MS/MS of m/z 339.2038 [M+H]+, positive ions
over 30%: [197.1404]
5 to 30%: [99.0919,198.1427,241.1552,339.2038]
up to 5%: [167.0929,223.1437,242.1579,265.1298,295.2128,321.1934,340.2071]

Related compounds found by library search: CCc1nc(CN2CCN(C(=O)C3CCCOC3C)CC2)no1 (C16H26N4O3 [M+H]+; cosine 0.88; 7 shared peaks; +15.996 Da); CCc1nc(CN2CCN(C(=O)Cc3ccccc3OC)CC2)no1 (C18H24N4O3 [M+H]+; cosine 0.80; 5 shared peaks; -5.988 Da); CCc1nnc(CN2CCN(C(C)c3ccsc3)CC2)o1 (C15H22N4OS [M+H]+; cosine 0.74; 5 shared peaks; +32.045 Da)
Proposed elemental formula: C16H26N4O4
Q: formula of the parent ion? C16H27N4O4+
Name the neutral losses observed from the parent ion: H2O (water) to 321.1934
Functional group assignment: carboxylic acid, amide, tertiary amine, piperazine
Output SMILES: CCc1nc(CN2CCN(C(=O)C(C(=O)O)C(C)(C)C)CC2)no1
Name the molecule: 2-{4-[(5-ethyl-1,2,4-oxadiazol-3-yl)methyl]piperazine-1-carbonyl}-3,3-dimethylbutanoic acid
Instrument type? Bruker timsTOF Pro 2
Energy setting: 20 eV
CCS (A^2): 182.6
